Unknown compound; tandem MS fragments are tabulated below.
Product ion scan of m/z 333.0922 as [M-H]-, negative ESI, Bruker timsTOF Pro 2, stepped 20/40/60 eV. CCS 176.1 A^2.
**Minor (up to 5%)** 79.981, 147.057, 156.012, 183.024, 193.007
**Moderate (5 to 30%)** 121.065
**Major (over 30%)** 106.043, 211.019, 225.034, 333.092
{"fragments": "225.034 C9H9N2O3S-; 211.019 C8H7N2O3S-; 121.065 C8H9O-; 106.043 C7H6O-", "formula": "C16H18N2O4S", "smiles": "c1(OC)cccc(CC(=O)NCc2cccc(S(N)(=O)=O)c2)c1", "name": "2-(3-methoxyphenyl)-N-[(3-sulfamoylphenyl)methyl]acetamide"}
